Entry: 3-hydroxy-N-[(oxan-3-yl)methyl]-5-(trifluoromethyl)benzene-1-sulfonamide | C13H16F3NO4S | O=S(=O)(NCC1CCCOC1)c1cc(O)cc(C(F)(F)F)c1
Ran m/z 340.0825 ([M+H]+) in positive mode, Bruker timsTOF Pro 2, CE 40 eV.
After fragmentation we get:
medium: 79.056, 99.080, 133.028, 179.032, 224.983
large: 81.072, 161.021, 189.028
